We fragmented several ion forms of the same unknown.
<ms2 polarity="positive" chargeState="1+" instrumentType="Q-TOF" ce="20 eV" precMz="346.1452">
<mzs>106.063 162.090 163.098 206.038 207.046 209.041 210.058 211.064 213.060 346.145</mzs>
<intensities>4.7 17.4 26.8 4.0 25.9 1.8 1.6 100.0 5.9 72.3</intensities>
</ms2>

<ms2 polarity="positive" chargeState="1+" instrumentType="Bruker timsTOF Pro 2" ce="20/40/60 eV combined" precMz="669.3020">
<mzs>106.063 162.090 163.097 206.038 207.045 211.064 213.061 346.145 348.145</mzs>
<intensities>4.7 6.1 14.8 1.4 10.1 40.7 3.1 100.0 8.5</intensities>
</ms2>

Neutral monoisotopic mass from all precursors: 323.1560 from 346.1452 as [M+Na]+; 323.1564 from 669.3020 as [2M+Na]+.
Question: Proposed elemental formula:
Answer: C17H25NO3S
Question: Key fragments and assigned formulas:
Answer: from the [M+Na]+ precursor, 211.064 C8H14NNaO2S+; 207.046 C9H12NaO2S+; 163.098 C8H14NNaO+; 162.090 C8H13NNaO+; 106.063 C5H9NNa+
Question: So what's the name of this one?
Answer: N-cyclopentyl-2-[(2-methoxy-5-methylphenyl)methanesulfinyl]propanamide
Question: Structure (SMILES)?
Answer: COc1ccc(C)cc1CS(=O)C(C)C(=O)NC1CCCC1
